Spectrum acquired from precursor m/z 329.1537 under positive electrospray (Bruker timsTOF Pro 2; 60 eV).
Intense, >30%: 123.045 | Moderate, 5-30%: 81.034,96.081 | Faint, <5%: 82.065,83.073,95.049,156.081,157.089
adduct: [M+H]+
formula: C15H24N2O4S
name: N-[1-(2-methanesulfonylethyl)piperidin-4-yl]-2,5-dimethylfuran-3-carboxamide
smiles: Cc1cc(C(=O)NC2CCN(CCS(C)(=O)=O)CC2)c(C)o1
